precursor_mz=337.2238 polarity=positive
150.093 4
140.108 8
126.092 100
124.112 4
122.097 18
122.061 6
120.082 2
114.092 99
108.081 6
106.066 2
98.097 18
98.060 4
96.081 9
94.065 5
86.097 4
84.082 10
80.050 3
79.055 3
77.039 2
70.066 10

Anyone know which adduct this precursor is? [M+H]+
Determine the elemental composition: C17H28N4O3
Determine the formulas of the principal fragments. 126.092 C7H12NO+; 122.097 C8H12N+; 114.092 C6H12NO+; 98.097 C6H12N+; 84.082 C5H10N+
Tentative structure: OC1(Cc2nc(C3CC3)no2)CCCN(CCN2CCOCC2)C1
Which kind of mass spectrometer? Bruker timsTOF Pro 2
Energy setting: 60 eV
CCS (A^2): 179.7
